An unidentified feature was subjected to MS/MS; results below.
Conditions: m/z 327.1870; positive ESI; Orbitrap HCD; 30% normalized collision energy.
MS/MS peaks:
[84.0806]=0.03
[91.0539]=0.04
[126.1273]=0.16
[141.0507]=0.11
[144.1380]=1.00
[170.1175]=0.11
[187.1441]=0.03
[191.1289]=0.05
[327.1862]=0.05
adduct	[M+H]+
formula	C17H24F2N2O2
name	N-[(1R)-1-(2,4-difluorophenyl)ethyl]-4-ethyl-4-(hydroxymethyl)piperidine-1-carboxamide
smiles	CCC1(CO)CCN(C(=O)NC(C)c2ccc(F)cc2F)CC1
